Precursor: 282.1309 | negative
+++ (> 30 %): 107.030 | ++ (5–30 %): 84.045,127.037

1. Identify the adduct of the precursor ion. [M-H]-
2. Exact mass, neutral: 283.1384
3. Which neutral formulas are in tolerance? C15H19F2NO2 (-0.7 ppm), C11H26NO3PS (+3.8 ppm), C8H16F3N7O (+4.7 ppm), C12H20F3NO3 (-4.8 ppm), C13H18F5N (+7.9 ppm); 19 CHNOPSFCl formulas within 10 ppm
4. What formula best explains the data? C15H19F2NO2
5. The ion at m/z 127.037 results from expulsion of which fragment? C8H13NO2
6. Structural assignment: Cc1cc(C(=O)NC2CCCC2(C)CO)c(F)cc1F
7. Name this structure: 2,4-difluoro-N-[2-(hydroxymethyl)-2-methylcyclopentyl]-5-methylbenzamide
8. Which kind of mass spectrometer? Bruker timsTOF Pro 2
9. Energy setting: 40 eV
10. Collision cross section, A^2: 167.1
